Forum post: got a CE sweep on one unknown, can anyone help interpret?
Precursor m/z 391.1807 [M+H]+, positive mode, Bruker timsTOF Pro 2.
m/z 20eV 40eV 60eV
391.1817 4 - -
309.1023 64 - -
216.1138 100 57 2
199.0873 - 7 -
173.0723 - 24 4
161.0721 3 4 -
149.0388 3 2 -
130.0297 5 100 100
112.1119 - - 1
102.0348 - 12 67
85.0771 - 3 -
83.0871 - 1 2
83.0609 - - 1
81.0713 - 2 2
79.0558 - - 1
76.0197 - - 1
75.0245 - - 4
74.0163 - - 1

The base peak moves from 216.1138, C12H14N3O+, at the lowest energy to 130.0297, C8H4NO+, at the highest.
Provide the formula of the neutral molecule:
C19H26N4O3S
Structural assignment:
CN(C1CCCCC1)S(=O)(=O)N1CCN(C(=O)c2cccc(C#N)c2)CC1
